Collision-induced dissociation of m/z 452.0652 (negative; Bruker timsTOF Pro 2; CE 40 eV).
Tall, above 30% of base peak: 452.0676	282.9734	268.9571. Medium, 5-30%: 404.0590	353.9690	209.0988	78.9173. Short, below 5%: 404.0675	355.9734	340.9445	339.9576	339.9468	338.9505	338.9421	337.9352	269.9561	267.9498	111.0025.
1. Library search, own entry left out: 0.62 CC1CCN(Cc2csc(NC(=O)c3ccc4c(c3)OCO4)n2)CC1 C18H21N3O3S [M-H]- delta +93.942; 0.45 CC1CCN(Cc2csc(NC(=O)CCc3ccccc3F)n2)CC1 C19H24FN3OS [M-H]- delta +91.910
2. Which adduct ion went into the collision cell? [M-H]-
3. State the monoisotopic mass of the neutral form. 453.0722
4. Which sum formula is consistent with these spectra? C19H24BrN3O3S
5. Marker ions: 78.9173 = bromide
6. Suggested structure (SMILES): Brc1c(OC)cc(C(=O)Nc2nc(CN3CCCC(C)C3)cs2)cc1OC
